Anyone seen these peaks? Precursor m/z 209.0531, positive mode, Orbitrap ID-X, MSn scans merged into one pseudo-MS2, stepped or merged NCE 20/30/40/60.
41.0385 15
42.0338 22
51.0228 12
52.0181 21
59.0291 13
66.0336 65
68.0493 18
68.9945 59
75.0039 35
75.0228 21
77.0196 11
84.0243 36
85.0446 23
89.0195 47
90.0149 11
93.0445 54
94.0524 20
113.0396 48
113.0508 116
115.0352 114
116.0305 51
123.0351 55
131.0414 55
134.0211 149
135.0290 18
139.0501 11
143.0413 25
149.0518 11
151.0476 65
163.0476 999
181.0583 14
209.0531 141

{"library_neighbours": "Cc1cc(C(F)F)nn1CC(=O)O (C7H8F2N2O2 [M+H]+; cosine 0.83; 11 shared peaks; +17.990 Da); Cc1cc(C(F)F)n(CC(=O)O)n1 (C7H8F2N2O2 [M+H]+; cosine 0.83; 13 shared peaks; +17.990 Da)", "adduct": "[M+H]+", "formula": "C7H7F3N2O2", "fragments": "163.0476 C6H6F3N2+, 151.0476 C5H6F3N2+, 134.0211 C5H3F3N+, 131.0414 C5H5F2N2+, 123.0351 C6H4FN2+, 113.0508 C5H6FN2+, 68.9945 CF3+, 66.0336 C4H4N+", "rdbe": "4", "smiles": "Cc1cc(C(F)(F)F)nn1CC(=O)O"}
